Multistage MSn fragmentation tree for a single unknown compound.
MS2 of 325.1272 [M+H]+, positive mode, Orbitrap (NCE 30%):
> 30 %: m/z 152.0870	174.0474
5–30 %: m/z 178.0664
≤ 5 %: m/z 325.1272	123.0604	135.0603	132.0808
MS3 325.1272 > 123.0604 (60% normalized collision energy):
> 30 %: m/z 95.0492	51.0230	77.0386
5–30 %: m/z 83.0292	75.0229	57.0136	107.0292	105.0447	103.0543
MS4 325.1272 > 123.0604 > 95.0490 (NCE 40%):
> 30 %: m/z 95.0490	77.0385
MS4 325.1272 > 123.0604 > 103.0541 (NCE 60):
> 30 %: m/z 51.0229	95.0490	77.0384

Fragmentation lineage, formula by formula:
C15H16F3N4O+ -(C7H8F2N4O)-> C8H8F+ -(FH)-> C8H7+
{"formula": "C15H15F3N4O", "smiles": "O=C(Nc1ccn(CC(F)F)n1)N1CCc2cc(F)ccc2C1"}
